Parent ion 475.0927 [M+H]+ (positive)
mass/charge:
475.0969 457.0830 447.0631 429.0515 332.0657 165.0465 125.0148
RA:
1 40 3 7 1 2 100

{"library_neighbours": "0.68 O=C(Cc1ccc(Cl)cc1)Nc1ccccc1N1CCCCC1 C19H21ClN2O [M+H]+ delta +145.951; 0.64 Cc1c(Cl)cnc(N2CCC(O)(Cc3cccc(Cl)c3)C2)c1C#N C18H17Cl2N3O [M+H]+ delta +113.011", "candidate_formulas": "C18H24Cl2F3N2O3P (+0.1 ppm), C16H12ClF5N10 (-0.2 ppm), C22H20Cl2N4O4 (-1.6 ppm), C16H26O12S2 (-2.4 ppm); 235 CHNOPSFCl formulas within 5 ppm", "formula": "C22H20Cl2N4O4", "neutral_losses": "H2O (water) to 457.0830", "class": "Organoheterocyclic compounds > Imidazopyrimidines > Purines and purine derivatives", "smiles": "Cn1c(=O)n(CCCO)c(=O)c2c1nc(Oc1cccc(Cl)c1)n2Cc1ccc(Cl)cc1", "instrument": "Orbitrap ID-X", "collision_energy": "NCE 30"}
